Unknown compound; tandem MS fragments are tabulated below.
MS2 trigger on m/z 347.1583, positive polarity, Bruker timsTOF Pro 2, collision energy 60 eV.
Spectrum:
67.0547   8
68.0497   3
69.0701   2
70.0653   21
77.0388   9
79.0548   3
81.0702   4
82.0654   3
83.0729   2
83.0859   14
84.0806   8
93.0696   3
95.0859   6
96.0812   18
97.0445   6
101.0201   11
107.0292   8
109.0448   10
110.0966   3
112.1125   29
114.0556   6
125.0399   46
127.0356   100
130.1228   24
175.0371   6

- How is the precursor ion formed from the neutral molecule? [M+H]+
- What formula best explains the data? C16H21F3N2O3
- Propose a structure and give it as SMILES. c1cc(F)c(CNC(=O)N2CCC(C)(CO)CC2)c(OC(F)F)c1
